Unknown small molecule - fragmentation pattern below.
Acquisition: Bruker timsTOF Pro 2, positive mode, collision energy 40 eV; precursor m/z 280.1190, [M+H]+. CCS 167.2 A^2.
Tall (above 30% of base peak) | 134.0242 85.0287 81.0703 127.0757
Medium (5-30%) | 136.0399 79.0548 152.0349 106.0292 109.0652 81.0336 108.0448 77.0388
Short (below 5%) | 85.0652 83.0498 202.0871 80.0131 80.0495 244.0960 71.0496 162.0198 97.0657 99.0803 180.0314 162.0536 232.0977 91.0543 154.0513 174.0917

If [M+H]+ is correct, the neutral compound is 280.1190 - 1.0073 = 279.1117 Da.
Tolerance 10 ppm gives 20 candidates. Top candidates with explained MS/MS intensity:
C14H17NO5 +3.8 ppm, 97%
C12H19F2NO2S +4.5 ppm, 60%
C12H14FN5O2 -5.1 ppm, 93%
C13H18N3O2P -7.0 ppm, 93%
C8H18N5O4P +7.5 ppm, 56%
With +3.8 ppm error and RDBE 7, C14H17NO5 fits the fragments better than the alternatives.
Here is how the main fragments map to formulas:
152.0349 C7H6NO3+, loss of C7H12O2
136.0399 C7H6NO2+, loss of C7H12O3
134.0242 C7H4NO2+, loss of C7H14O3
127.0757 C7H11O2+, loss of C7H7NO3
85.0287 C4H5O2+, loss of C10H13NO3
81.0703 C6H9+, loss of C8H9NO5
79.0548 C6H7+, loss of C8H11NO5
Putative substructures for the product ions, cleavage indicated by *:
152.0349 *Nc1ccc(O)c(C(=O)O)c1
127.0757 *C(=O)CCC1CCCO1
The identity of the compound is O=C(CCC1CCCO1)Nc1ccc(O)c(C(=O)O)c1, formula C14H17NO5.
